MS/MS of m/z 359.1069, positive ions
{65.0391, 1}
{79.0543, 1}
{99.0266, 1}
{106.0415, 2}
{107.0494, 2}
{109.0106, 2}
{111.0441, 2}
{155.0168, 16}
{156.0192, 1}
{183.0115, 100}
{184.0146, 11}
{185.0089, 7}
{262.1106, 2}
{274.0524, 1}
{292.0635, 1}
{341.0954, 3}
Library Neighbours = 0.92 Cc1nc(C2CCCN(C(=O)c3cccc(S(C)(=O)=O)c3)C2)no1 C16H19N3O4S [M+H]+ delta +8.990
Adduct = [M+H]+
Candidate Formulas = C16H23O5PS (-2.1 ppm), C18H18N2O4S (+2.5 ppm), C11H20F5O5P (+7.7 ppm), C10H17ClF2N6O4 (+7.9 ppm), C18H15FN2O5 (+8.7 ppm); 119 CHNOPSFCl formulas within 10 ppm
Formula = C18H18N2O4S
Rdbe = 11
Smiles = CS(=O)(=O)c1cccc(C(=O)Nc2cccc(OCCCC#N)c2)c1
Instrument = Bruker timsTOF Pro 2
Collision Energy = 40 eV
Ccs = 188.2
